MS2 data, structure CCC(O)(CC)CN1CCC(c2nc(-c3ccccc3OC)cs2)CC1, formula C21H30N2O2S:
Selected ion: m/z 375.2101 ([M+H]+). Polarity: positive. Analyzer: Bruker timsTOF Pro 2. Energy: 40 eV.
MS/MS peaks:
	166.1599:0.25 = C11H20N+
	192.0487:0.20 = C10H10NOS+
	218.0644:0.25 = C12H12NOS+
	229.0562:0.09 = C13H11NOS+
	231.0720:0.11 = C13H13NOS+
	232.0793:0.16 = C13H14NOS+
	243.0721:0.13 = C14H13NOS+
	244.0799:0.89 = C14H14NOS+
	258.0954:0.76 = C15H16NOS+
	275.1215:0.20 = C15H19N2OS+
	314.1583:0.26 = C19H24NOS+
	357.2004:1.00 = C21H29N2OS+
